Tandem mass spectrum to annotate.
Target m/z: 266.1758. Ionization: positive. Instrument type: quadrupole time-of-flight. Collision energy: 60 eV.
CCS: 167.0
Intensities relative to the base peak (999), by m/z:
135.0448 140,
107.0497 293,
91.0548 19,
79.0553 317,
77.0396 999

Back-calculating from [M+H]+, 266.1758 - 1.0073 yields a neutral mass of 265.1685 Da.
10 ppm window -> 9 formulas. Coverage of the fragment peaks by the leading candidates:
C12H24FNO4 -1.6 ppm, 83%
C15H23NO3 +2.8 ppm, 100%
C13H20FN5 -6.6 ppm, 92%
C8H20FN7O2 +8.6 ppm, 75%
With C15H23NO3, the peak at m/z 135.0448 becomes C8H7O2+; with C13H20FN5 it stays unassigned.
The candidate C15H23NO3 wins on explained fragment intensity; error +2.8 ppm, RDBE 5.
Reading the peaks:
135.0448 C8H7O2+, loss of C7H17NO
107.0497 C7H7O+, loss of C8H17NO2
79.0553 C6H7+, loss of C9H17NO3
77.0396 C6H5+, loss of C9H19NO3; phenyl
Substructures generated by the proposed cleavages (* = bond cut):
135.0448 *C(=O)c1ccc(C)c(O)c1
107.0497 *c1ccc(C)c(O)c1
Structure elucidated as CCC(CC)C(O)CNC(=O)c1ccc(C)c(O)c1; its formula is C15H23NO3.
